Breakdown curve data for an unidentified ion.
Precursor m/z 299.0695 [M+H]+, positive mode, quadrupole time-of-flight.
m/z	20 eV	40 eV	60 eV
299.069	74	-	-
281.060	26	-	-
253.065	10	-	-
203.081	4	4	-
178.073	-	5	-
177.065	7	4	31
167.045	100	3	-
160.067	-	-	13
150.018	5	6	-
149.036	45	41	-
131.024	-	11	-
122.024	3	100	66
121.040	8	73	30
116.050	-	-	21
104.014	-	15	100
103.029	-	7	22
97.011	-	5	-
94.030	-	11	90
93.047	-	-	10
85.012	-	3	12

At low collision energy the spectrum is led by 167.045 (C7H7N2O3+); at high energy, 104.014 (C6H2NO+) takes over.
What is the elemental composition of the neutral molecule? C12H14N2O5S
Elucidated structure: CC1(NC(=O)c2cccc(C(=O)O)n2)CCS(=O)(=O)C1
